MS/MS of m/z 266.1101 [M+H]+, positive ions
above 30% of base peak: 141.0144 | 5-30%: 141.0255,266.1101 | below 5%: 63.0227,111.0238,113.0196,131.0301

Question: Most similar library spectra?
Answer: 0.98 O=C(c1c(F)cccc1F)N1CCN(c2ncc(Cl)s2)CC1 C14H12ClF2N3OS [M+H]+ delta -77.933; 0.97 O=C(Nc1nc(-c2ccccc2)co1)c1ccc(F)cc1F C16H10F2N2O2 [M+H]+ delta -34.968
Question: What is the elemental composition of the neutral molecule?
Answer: C13H13F2N3O
Question: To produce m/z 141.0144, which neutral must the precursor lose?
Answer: C6H11N3
Question: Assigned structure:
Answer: CCc1[nH]nc(NC(=O)c2c(F)cccc2F)c1C
Question: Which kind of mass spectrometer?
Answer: Orbitrap ID-X
Question: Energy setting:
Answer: merged NCE 20/30/60
